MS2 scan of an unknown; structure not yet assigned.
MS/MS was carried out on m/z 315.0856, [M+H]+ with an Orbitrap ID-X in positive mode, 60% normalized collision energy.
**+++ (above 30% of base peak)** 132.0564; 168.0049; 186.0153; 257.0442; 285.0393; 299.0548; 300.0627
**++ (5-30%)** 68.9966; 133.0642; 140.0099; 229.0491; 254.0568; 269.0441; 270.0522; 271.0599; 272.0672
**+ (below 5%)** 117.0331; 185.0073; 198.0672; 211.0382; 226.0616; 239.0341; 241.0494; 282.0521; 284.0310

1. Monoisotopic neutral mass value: 314.0790
2. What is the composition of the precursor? C17H15O6+
3. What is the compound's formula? C17H14O6
4. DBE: 11
5. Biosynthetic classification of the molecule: Shikimates and Phenylpropanoids / Isoflavonoids
6. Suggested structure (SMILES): COc1ccc(-c2coc3cc(O)c(OC)c(O)c3c2=O)cc1
7. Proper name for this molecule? Irisolidone
